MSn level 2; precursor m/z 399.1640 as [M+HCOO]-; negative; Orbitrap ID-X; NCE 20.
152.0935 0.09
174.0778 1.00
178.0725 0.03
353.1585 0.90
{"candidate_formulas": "C20H20F2N4 (+0.5 ppm), C16H32Cl2N2S (-1.5 ppm), C15H18N10O (-2.0 ppm), C12H27N4O6P (-2.9 ppm), C14H30N2O4S2 (+3.1 ppm); 25 CHNOPSFCl formulas within 5 ppm", "formula": "C15H18N10O", "precursor_ion": "C16H19N10O3-", "fragments": "353.1585 C15H17N10O-, 174.0778 C8H8N5-, 152.0935 C6H10N5-", "groups": "urea; benzene ring", "smiles": "Cc1nnnn1-c1cccc(NC(=O)NC2CCc3nnnn3CC2)c1"}
